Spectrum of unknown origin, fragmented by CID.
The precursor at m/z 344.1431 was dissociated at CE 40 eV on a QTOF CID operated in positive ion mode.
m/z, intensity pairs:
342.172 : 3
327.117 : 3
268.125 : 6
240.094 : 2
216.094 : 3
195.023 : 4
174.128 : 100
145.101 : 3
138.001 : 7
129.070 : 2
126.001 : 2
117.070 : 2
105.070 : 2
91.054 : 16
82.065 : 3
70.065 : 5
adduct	[M+H]+
formula	C18H21N3O2S
name	2-[2-(2-benzylpyrrolidin-1-yl)acetamido]thiophene-3-carboxamide
smiles	NC(=O)c1ccsc1NC(=O)CN1CCCC1Cc1ccccc1
